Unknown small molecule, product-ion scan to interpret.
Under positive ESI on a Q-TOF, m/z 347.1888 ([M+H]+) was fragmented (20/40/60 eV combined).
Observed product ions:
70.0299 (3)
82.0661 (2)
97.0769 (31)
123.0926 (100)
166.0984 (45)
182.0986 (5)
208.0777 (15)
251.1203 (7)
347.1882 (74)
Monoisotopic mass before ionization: 346.1805. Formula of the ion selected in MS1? C18H24FN4O2+. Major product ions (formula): 251.1203 C13H16FN2O2+; 208.0777 C11H11FNO2+; 182.0986 C10H13FNO+; 97.0769 C5H9N2+. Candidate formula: C18H23FN4O2. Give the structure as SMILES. Cc1nn(C)cc1C(C)NC(=O)N1CCOC(c2ccccc2F)C1. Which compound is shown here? N-[1-(1,3-dimethyl-1H-pyrazol-4-yl)ethyl]-2-(2-fluorophenyl)morpholine-4-carboxamide.
